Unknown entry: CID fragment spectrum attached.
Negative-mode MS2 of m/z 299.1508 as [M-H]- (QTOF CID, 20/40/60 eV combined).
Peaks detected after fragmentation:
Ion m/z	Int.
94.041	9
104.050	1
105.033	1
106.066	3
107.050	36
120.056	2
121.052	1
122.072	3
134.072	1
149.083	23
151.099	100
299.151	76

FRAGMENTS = 151.099 C7H11N4-; 149.083 C7H9N4-; 107.050 C7H7O-
FORMULA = C16H20N4O2
RDBE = 9
SMILES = C1CN(C(=O)COc2ccc(C)cc2)CCC1c1nnc[nH]1
